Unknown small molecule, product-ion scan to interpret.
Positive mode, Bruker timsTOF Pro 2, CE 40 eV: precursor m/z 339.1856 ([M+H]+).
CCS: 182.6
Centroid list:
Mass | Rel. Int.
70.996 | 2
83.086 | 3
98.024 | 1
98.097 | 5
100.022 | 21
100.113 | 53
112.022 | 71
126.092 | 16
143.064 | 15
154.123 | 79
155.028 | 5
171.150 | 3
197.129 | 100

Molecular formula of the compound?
C16H26N4O2S
Q: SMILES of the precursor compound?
Cc1ncc(CN(C)C(=O)NCCC(=O)N2CCCCCC2)s1
